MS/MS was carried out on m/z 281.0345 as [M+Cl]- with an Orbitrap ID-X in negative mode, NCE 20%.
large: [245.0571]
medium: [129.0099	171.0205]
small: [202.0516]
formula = C9H11FN2O5
name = doxifluridine
smiles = CC1OC(n2cc(F)c(=O)[nH]c2=O)C(O)C1O
